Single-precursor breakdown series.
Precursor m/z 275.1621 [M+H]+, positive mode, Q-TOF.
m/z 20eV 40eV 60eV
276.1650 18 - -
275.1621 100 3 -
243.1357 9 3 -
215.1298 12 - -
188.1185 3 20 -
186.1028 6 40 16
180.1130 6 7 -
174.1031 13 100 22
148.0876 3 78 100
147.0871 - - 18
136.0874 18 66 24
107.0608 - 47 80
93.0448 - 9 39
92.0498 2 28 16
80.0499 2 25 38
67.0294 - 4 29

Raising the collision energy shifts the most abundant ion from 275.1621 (C13H19N6O+) to 148.0876 (C8H10N3+).
What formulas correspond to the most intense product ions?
188.1185 C11H14N3+; 186.1028 C11H12N3+; 174.1031 C10H12N3+; 148.0876 C8H10N3+; 136.0874 C7H10N3+; 107.0608 C6H7N2+; 93.0448 C5H5N2+; 92.0498 C6H6N+
From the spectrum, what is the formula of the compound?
C13H18N6O
Structural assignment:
COC1CN(c2nc(C)cc(C)n2)CC1c1c[nH]nn1
